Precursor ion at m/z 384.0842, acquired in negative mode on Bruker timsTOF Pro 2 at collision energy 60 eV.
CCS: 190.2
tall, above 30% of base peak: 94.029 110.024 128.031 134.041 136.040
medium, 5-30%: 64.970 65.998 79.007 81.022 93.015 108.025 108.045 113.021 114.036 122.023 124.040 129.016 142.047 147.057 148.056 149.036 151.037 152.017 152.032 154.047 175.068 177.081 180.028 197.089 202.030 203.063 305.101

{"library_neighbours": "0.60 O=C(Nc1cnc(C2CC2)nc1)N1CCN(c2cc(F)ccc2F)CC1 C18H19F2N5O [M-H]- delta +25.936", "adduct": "[M-H]-", "formula": "C16H17F2N3O4S", "fragments": "136.040 C7H6NO2-, 128.031 C6H4F2N-, 94.029 C5H4NO-", "smiles": "CNS(=O)(=O)c1ccc(C(=O)N2CCN(c3cc(F)ccc3F)CC2)o1", "name": "5-[4-(2,5-difluorophenyl)piperazine-1-carbonyl]-N-methylfuran-2-sulfonamide"}
